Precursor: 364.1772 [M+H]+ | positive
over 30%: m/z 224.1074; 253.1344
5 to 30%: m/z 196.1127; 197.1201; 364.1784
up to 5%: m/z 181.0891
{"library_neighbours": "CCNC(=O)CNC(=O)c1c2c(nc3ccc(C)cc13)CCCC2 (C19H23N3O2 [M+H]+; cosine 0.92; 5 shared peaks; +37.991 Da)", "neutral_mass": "363.1695", "formula": "C20H21N5O2", "fragments": "253.1344 C16H17N2O+, 224.1074 C15H14NO+, 197.1201 C14H15N+, 196.1127 C14H14N+", "smiles": "Cc1ccc2nc3c(c(C(=O)NCC(=O)Nc4cn[nH]c4)c2c1)CCCC3", "instrument": "Bruker timsTOF Pro 2", "collision_energy": "40 eV", "ccs": "194.1"}
